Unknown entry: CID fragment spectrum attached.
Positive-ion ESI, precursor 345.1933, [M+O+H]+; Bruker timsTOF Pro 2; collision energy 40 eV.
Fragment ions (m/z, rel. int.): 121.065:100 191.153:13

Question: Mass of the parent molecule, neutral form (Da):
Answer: 328.1899
Question: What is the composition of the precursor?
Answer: C18H25N4O3+
Question: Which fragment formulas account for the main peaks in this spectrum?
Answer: 191.153 C12H19N2+, 121.065 C8H9O+
Question: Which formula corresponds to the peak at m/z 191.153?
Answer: C12H19N2+
Question: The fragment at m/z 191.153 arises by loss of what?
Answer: C6H6N2O3
Question: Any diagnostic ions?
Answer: 121.065 = methoxybenzyl
Question: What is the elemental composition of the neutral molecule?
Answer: C18H24N4O2
Question: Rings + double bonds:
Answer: 9
Question: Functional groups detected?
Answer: methoxy; tertiary amine; benzene ring
Question: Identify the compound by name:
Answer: 1-(5-cyclopropyl-1,3,4-oxadiazol-2-yl)-4-[(4-methoxyphenyl)methyl]-1,4-diazepane
Question: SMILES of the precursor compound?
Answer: c1(OC)ccc(CN2CCCN(c3nnc(C4CC4)o3)CC2)cc1
